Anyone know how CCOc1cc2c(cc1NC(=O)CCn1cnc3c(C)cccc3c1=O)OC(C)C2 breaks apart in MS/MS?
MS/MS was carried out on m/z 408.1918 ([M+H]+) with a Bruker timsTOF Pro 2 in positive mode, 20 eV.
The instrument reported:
**s [above 30% of base peak]** 215.082 [C12H11N2O2+] 408.193 [C23H26N3O4+]
**m [5-30%]** 248.129 [C14H18NO3+] 161.072 [C9H9N2O+]
**w [below 5%]** 194.118 [C11H16NO2+]
CCS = 205.5
